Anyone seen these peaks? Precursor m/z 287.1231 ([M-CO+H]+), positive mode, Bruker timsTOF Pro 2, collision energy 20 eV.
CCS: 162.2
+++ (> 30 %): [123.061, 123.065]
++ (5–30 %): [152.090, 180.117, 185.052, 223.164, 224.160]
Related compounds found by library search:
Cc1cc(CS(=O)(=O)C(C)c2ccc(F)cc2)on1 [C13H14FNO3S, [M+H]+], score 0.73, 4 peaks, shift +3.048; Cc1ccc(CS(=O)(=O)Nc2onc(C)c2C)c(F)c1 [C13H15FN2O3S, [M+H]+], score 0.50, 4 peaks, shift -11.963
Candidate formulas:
C15H23O3PS (+0.6 ppm), C14H19FN2O3S (+2.2 ppm), C16H20ClFO3 (+7.1 ppm); 51 CHNOPSFCl formulas within 10 ppm
Formula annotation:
C14H19FN2O3S
Major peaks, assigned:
123.061 C8H8F+
Which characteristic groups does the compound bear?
lactam; sulfonamide; benzene ring; piperazine; aryl fluoride
What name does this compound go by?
3-ethyl-4-[(2-fluoro-4-methylphenyl)methanesulfonyl]piperazin-2-one
Write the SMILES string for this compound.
CCC1C(=O)NCCN1S(=O)(=O)Cc1ccc(C)cc1F
